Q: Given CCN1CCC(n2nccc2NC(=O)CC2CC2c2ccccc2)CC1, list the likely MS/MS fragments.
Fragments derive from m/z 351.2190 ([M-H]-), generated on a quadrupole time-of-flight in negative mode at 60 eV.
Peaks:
major (> 30 %)	82.0419 [C3H4N3-]
moderate (5–30 %)	81.0337 [C5H5O-], 108.0211 [C4H2N3O-], 157.0669 [C11H9O-]
minor (≤ 5 %)	105.0366, 107.0484, 108.0571 [C5H6N3-], 118.0405 [C6H4N3-], 129.0722 [C10H9-]
CCS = 196.0
